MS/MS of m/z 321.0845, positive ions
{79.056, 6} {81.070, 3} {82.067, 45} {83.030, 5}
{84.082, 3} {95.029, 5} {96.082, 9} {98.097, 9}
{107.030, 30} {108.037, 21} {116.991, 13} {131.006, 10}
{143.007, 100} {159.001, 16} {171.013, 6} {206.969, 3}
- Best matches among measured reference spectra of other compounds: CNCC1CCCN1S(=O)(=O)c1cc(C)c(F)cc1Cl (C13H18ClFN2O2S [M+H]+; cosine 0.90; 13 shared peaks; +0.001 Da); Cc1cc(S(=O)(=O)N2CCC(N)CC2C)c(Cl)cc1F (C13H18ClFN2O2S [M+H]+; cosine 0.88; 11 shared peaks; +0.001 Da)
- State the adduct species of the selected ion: [M+H]+
- What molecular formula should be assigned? C13H18ClFN2O2S
- Functional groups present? secondary amine; sulfonamide; benzene ring; piperidine; aryl fluoride; aryl chloride
- Propose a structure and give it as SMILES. Cc1cc(S(=O)(=O)NCC2CCCNC2)c(Cl)cc1F
- Instrument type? Bruker timsTOF Pro 2
- Energy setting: 60 eV
- CCS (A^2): 171.2
